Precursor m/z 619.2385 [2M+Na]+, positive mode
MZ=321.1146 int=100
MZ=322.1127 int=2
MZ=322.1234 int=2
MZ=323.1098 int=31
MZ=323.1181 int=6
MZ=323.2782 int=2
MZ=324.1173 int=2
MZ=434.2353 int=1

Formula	C15H20ClFN2O
Precursor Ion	C30H40Cl2F2N4NaO2+
Instrument	Bruker timsTOF Pro 2
Collision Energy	40 eV
